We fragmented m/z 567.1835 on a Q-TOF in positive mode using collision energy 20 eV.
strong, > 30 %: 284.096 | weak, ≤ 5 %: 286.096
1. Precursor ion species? [2M+H]+
2. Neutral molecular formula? C13H17NO4S
